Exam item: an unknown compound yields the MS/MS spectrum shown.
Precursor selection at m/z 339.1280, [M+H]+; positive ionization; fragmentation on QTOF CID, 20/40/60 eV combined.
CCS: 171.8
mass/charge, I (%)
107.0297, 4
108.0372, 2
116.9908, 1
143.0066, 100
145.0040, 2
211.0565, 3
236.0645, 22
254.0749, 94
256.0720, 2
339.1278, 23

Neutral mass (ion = [M+H]+): 339.1280 - 1.0073 = 338.1207 Da.
Candidates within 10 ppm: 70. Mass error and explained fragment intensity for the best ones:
C17H20ClFN2O2 +2.9 ppm, 98%
C16H20FN2O3P +3.4 ppm, 98%
C15H16F2N4O3 +5.0 ppm, 97%
Both C17H20ClFN2O2 and C16H20FN2O3P annotate the same product ions, yet the formula is C17H20ClFN2O2 (+2.9 ppm, RDBE 8).
Fragment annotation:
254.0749 C13H14ClFNO+, loss of C4H7NO
236.0645 C13H12ClFN+, loss of C4H9NO2
143.0066 C7H5ClF+, loss of C10H16N2O2
107.0297 C7H4F+, loss of C10H17ClN2O2
Putative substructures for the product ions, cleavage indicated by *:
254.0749 *C1CC2OCCC2N1Cc1cc(F)ccc1Cl
143.0066 *Cc1cc(F)ccc1Cl
107.0297 *Cc1cc(F)ccc1*
Correct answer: c1(Cl)ccc(F)cc1CN1C(C(=O)NC2CC2)CC2OCCC21 with formula C17H20ClFN2O2
